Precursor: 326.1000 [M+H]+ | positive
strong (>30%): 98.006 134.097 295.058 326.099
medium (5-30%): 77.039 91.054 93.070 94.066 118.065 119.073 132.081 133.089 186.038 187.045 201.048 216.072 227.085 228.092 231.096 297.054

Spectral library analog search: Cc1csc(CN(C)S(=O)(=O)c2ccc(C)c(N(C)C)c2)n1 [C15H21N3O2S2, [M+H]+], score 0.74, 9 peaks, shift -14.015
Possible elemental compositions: C11H12FN7O4 (-2.3 ppm), C14H19N3O2S2 (+2.6 ppm), C15H20NO3PS (+7.9 ppm); 62 CHNOPSFCl formulas within 10 ppm
What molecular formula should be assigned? C14H19N3O2S2
Interpreted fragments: 295.058 C13H15N2O2S2+, 134.097 C9H12N+, 98.006 C4H4NS+
Proper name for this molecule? 3-(dimethylamino)-N,4-dimethyl-N-[(1,3-thiazol-2-yl)methyl]benzene-1-sulfonamide
Propose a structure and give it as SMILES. Cc1ccc(S(=O)(=O)N(C)Cc2nccs2)cc1N(C)C
Instrument: Bruker timsTOF Pro 2
Which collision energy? 20/40/60 eV combined
Collision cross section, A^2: 176.6
